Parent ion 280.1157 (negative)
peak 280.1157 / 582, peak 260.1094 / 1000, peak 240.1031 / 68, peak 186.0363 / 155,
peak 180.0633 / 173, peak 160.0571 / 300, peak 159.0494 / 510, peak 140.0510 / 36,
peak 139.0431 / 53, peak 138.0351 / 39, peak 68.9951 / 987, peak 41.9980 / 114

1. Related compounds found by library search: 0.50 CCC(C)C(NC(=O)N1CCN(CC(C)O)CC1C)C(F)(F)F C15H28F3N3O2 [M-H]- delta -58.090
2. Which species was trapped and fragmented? [M-H]-
3. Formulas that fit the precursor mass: C10H23N3O2S2 (-0.7 ppm), C15H17F2NO2 (+0.9 ppm), C8H17F2N7S (-1.6 ppm), C12H18F3NO3 (-3.2 ppm); 10 CHNOPSFCl formulas within 5 ppm
4. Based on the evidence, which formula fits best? C12H18F3NO3
5. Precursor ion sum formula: C12H17F3NO3-
6. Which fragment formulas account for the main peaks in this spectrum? 260.1094 C12H16F2NO3-, 68.9951 CF3-, 41.9980 CNO-
7. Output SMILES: CC(C)(C)OC(=O)N1CCC(C(=O)C(F)(F)F)CC1
8. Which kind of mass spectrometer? Orbitrap ID-X
9. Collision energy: 30% (normalized)
